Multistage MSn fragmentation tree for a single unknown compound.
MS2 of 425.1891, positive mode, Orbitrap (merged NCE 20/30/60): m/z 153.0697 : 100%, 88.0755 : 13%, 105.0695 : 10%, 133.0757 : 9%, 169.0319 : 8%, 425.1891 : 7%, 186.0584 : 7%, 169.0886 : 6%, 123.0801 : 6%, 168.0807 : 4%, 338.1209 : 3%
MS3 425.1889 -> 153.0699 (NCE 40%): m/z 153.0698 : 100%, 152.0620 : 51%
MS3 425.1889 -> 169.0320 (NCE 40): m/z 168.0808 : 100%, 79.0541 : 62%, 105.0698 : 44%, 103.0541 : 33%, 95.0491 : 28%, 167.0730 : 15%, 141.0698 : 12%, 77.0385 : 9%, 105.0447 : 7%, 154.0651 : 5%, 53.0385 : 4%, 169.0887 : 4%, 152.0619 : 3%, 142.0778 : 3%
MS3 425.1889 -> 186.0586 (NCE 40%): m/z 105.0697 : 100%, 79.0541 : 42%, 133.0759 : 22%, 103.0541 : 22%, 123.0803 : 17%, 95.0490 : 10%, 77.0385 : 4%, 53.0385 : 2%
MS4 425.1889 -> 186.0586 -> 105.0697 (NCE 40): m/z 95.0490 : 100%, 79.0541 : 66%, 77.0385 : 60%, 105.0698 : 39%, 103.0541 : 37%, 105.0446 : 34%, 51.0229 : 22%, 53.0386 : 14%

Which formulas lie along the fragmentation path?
C24H29N2O3S+ -(C12H20N2O3S)-> C12H9+
C24H29N2O3S+ -(C16H20N2O)-> C8H9O2S+
C24H29N2O3S+ -(C16H17NO)-> C8H12NO2S+ -(H3NO2S)-> C8H9+
Which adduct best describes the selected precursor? [M+H]+
So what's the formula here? C24H28N2O3S
Structural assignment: N1(C(CNS(=O)(=O)c2ccc(C)c(C)c2)c2cccc3ccccc23)CCOCC1
